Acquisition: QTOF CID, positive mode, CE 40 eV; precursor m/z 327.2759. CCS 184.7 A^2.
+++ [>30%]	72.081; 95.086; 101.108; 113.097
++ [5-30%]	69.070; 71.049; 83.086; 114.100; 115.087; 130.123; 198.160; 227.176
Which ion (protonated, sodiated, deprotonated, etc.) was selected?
[M+H]+
State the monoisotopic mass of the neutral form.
326.2682
Precursor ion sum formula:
C17H35N4O2+
Write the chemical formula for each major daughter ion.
227.176 C12H23N2O2+; 113.097 C7H13O+; 101.108 C5H13N2+; 95.086 C7H11+; 72.081 C4H10N+
Propose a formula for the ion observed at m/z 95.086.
C7H11+
Loss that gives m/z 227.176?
C5H12N2
Formula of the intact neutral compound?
C17H34N4O2
How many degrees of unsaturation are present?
3
Functional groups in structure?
tertiary amine; urea; piperazine
Identified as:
3-[2-methyl-2-(4-methylpiperazin-1-yl)propyl]-1-[1-(oxan-4-yl)ethyl]urea
Translate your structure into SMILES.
CC(NC(=O)NCC(C)(C)N1CCN(C)CC1)C1CCOCC1
